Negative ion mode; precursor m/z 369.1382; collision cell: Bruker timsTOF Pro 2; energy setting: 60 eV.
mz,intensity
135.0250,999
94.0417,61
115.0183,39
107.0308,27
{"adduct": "[M-H]-", "neutral_mass": "370.1441", "formula": "C19H19FN4O3", "smiles": "COC1CC(CNC(=O)c2coc3cc(F)ccc23)N(c2ccncn2)C1", "name": "6-fluoro-N-{[(2S,4S)-4-methoxy-1-(pyrimidin-4-yl)pyrrolidin-2-yl]methyl}-1-benzofuran-3-carboxamide"}
